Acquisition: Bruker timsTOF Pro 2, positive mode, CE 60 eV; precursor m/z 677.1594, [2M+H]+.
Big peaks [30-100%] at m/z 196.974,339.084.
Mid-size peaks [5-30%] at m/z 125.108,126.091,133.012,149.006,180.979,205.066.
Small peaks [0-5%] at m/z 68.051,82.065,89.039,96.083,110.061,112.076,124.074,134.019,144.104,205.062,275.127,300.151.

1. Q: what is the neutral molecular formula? C15H18N2O3S2
2. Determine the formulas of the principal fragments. 196.974 C8H5O2S2+, 133.012 C8H5S+, 126.091 C7H12NO+, 125.108 C7H13N2+
3. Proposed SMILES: s1cc(S(=O)(=O)NCC2CCN(C)C(=O)C2)c2ccccc12
4. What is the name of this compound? N-[(1-methyl-2-oxopiperidin-4-yl)methyl]-1-benzothiophene-3-sulfonamide
